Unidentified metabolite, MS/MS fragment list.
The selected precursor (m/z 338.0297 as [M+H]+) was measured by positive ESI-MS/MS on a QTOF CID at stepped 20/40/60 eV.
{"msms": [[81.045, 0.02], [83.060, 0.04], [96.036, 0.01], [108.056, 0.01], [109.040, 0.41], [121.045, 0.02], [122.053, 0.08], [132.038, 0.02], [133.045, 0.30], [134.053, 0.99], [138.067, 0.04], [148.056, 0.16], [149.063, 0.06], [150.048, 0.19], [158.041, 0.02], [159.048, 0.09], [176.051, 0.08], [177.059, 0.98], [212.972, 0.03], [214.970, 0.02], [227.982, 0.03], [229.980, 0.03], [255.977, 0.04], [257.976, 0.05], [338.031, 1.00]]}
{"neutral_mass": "337.0226", "precursor_ion": "C14H14BrFN3O+", "fragments": "177.059 C10H8FNO+, 176.051 C10H7FNO+, 159.048 C10H6FN+, 148.056 C9H7FN+, 134.053 C9H7F+, 133.045 C9H6F+, 122.053 C8H7F+, 109.040 C5H5N2O+", "formula": "C14H13BrFN3O", "rdbe": "9", "groups": "amide, benzene ring, pyrazole, aryl fluoride, aryl bromide", "smiles": "Cn1nccc1C(=O)N1CCc2c(Br)ccc(F)c2C1", "name": "5-bromo-8-fluoro-2-(1-methyl-1H-pyrazole-5-carbonyl)-1,2,3,4-tetrahydroisoquinoline"}
